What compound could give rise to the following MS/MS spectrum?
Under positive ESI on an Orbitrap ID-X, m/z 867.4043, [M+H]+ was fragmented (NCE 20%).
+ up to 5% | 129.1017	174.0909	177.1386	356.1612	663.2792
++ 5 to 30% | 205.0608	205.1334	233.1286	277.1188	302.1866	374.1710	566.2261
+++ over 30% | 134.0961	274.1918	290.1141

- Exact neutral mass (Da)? 866.3963
- Annotated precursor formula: C45H55N8O10+
- Interpret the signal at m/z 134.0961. C9H12N+
- What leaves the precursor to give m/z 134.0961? C36H43N7O10
- Neutral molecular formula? C45H54N8O10
- What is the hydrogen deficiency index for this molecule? 23
- Class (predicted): Organic acids and derivatives > Peptidomimetics > Depsipeptides
- Which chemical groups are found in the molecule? lactone, amide, lactam, ketone, phenol, aniline nitrogen, benzene ring
- Identify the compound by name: Pristinamycin IA
- Report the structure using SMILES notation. CCC1NC(=O)C(NC(=O)c2ncccc2O)C(C)OC(=O)C(c2ccccc2)NC(=O)C2CC(=O)CCN2C(=O)C(Cc2ccc(N(C)C)cc2)N(C)C(=O)C2CCCN2C1=O
- Producer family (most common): Streptomycetaceae
